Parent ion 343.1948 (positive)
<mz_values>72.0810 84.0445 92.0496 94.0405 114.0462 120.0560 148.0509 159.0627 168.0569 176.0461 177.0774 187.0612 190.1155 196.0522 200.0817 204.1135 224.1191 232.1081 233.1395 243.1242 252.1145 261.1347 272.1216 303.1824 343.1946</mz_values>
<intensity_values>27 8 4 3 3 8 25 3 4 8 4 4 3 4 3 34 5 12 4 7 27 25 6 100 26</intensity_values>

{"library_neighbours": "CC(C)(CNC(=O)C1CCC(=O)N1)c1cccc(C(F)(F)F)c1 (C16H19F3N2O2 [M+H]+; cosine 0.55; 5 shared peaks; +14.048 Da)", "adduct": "[M+H]+", "neutral_mass": "342.1867", "candidate_formulas": "C16H24F2N4O2 (+2.3 ppm), C16H33ClFO2P (-4.5 ppm), C19H23FN4O (+5.7 ppm); 39 CHNOPSFCl formulas within 10 ppm", "formula": "C16H24F2N4O2", "fragments": "303.1824 C16H23N4O2+; 261.1347 C13H17N4O2+; 252.1145 C12H15FN3O2+; 204.1135 C11H14N3O+; 72.0810 C4H10N+", "smiles": "CC(C)Cn1cc(NC(=O)C2CC(=O)N(C(C)C)C2)c(C(F)F)n1", "instrument": "Bruker timsTOF Pro 2", "collision_energy": "stepped 20/40/60 eV", "ccs": "187.5"}
